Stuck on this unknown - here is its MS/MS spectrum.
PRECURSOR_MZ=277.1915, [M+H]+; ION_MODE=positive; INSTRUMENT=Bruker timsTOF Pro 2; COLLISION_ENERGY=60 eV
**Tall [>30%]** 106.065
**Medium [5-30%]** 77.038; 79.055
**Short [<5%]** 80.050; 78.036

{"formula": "C16H24N2O2", "smiles": "CCN(CC)Cc1ccc(NC(=O)C2CCOC2)cc1"}
